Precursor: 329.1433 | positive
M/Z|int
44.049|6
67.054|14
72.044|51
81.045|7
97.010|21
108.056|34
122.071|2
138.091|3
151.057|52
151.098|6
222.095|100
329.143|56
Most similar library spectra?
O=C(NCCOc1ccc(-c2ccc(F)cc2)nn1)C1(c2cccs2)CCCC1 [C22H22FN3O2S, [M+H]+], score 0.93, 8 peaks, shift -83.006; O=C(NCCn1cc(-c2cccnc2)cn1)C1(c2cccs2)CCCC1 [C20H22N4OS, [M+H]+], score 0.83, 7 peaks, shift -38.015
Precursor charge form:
[M+H]+
Empirical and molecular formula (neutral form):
C17H20N4OS
Note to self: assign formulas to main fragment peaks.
222.095 C12H16NOS+; 151.057 C9H11S+; 72.044 C3H6NO+
Give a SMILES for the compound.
O=C(NCCn1ccn2nccc12)C1(c2cccs2)CCCC1
Instrument:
Orbitrap ID-X
Which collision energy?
merged NCE 20/30/60
